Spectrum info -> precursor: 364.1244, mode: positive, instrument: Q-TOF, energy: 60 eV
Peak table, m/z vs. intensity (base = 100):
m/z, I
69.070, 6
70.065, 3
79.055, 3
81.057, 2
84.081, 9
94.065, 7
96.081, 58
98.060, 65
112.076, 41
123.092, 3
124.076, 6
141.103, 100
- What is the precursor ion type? [M+H]+
- Ion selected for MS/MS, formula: C16H19FN5O2S+
- Write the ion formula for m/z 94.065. C6H8N+
- Hallmark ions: 84.081 = tetrahydropyridinium (piperidine type)
- Neutral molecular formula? C16H18FN5O2S
- Degrees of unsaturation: 10
- Structure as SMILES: C1CC(C(N)=O)CCN1Cc1nnc(C(=O)Nc2ccc(F)cc2)s1
